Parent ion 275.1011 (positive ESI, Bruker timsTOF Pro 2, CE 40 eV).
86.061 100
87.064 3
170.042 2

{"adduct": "[M+H]+", "formula": "C12H13F3N2O2", "fragments": "86.061 C4H8NO+", "smiles": "O=C(Nc1cccc(C(F)(F)F)c1)C1COCCN1"}
